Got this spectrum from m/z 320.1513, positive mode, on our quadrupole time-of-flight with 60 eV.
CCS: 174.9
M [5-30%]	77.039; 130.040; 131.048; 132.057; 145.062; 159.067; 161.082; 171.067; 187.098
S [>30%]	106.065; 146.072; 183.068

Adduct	[M+H]+
Neutral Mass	319.1433
Candidate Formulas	C12H22ClF4N3 (+0.6 ppm), C18H17N5O (+2.2 ppm), C10H21N7O3S (+4.3 ppm); 34 CHNOPSFCl formulas within 10 ppm
Formula	C18H17N5O
Smiles	CN(c1ccc2nccnc2n1)C1CCN(c2ccccc2)C1=O
